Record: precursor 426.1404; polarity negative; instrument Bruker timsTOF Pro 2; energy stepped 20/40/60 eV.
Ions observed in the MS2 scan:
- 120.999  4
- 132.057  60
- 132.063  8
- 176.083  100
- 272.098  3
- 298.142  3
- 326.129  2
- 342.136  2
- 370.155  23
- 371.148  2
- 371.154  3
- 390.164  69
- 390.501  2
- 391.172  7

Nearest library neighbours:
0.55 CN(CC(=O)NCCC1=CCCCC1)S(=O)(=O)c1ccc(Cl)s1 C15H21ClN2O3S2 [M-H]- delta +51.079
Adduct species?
[M+Cl]-
Give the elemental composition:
C20H23F2N3O3
Top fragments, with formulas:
390.164 C20H22F2N3O3-; 176.083 C9H10N3O-; 132.057 C7H6N3-
Determine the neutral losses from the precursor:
ClH (hydrogen chloride) to 390.164
Structural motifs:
amide, benzene ring, pyrazole, aryl fluoride
Elucidated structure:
CC1Cc2c(C(=O)NC3(c4ccc(F)cc4F)CCOCC3)n[nH]c2C(C)O1
Which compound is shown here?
rac-(5R,7S)-N-[4-(2,4-difluorophenyl)oxan-4-yl]-5,7-dimethyl-1H,4H,5H,7H-pyrano[3,4-c]pyrazole-3-carboxamide
